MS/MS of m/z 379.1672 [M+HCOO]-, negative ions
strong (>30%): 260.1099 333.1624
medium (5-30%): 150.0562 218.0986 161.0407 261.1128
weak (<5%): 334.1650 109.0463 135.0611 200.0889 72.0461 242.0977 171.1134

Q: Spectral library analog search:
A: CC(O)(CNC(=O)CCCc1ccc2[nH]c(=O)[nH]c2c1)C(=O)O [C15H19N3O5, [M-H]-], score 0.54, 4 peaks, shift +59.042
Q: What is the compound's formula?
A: C18H23FN2O3
Q: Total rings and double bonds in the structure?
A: 8
Q: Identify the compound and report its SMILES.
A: CNC(=O)CC1(O)CCCN(C(=O)CC=Cc2ccc(F)cc2)C1
Q: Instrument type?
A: Bruker timsTOF Pro 2
Q: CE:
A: stepped 20/40/60 eV
Q: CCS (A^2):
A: 190.2
